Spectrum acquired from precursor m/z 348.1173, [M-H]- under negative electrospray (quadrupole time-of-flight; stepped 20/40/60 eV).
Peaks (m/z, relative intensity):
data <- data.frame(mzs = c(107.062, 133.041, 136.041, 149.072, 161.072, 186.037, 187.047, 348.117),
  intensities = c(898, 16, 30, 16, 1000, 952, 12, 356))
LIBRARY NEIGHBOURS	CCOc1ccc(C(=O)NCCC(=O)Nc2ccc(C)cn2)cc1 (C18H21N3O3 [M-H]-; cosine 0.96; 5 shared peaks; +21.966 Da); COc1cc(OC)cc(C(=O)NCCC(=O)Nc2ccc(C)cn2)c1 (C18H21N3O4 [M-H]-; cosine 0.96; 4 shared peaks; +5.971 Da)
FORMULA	C17H17F2N3O3
SMILES	Cc1cccc(NC(=O)CCNC(=O)c2cccc(OC(F)F)c2)n1
